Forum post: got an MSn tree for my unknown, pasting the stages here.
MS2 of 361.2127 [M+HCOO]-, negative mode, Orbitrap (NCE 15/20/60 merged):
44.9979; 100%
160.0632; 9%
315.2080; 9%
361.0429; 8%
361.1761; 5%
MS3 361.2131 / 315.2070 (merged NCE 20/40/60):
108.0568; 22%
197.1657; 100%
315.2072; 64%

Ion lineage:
C20H29N2O4-, minus CH2O2 gives C19H27N2O2-
1. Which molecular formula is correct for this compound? C19H28N2O2
2. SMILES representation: CC(C)CC(C)C(=O)NC1CCN(C(=O)C2C=CC=CC=C2)C1
